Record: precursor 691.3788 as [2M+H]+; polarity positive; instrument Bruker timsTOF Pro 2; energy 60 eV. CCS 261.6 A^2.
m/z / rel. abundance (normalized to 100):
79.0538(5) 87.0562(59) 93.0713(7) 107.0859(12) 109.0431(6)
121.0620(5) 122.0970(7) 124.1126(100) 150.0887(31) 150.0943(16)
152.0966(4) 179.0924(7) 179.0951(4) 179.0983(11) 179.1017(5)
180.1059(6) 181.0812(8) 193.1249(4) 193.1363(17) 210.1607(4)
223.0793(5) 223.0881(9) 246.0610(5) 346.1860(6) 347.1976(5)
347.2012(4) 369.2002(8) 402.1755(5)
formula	C19H24FN3O2
smiles	O=C(Cc1cccc(F)c1)NCCNC(=O)N1CC2CC=CCC2C1
